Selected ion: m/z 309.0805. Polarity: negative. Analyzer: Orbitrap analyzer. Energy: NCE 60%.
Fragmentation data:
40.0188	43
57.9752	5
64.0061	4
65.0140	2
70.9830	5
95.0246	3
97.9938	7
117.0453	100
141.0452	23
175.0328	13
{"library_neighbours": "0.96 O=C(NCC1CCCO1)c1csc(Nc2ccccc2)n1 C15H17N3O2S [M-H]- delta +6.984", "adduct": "[M-H]-", "formula": "C16H14N4OS", "fragments": "175.0328 C9H7N2S-, 117.0453 C7H5N2-, 40.0188 C2H2N-", "smiles": "O=C(NCc1ccncc1)c1csc(Nc2ccccc2)n1"}
